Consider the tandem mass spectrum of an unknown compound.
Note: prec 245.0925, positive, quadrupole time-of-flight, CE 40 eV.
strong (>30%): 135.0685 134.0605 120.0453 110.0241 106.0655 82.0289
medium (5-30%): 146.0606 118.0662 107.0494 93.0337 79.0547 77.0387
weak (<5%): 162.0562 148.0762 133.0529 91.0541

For [M+H]+ the neutral molecule weighs 245.0925 - 1.0073 = 244.0852.
There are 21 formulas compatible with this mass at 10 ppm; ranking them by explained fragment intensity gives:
C13H12N2O3 +1.8 ppm, 100%
C8H13ClN6O +5.3 ppm, 100%
C7H13N6O2P +6.0 ppm, 100%
C10H13FN2O4 -2.9 ppm, 98%
C11H9FN6 -8.4 ppm, 71%
Fragment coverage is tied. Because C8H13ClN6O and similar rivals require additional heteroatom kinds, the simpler C13H12N2O3 is chosen (+1.8 ppm; RDBE 9).
Top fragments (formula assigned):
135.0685 C8H9NO+, loss of C5H4NO2
134.0605 C8H8NO+, loss of C5H5NO2
120.0453 C7H6NO+, loss of C6H7NO2
110.0241 C5H4NO2+, loss of C8H9NO
106.0655 C7H8N+, loss of C6H5NO3
82.0289 C4H4NO+, loss of C9H9NO2
79.0547 C6H7+, loss of C7H6N2O3
Annotated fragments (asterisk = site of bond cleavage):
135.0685 *N1CCOc2ccccc21
134.0605 *N1CCOc2ccccc21
110.0241 *C(=O)c1cc(C)no1
82.0289 *c1cc(C)no1
ID: Cc1cc(C(=O)N2CCOc3ccccc32)on1  FORMULA: C13H12N2O3
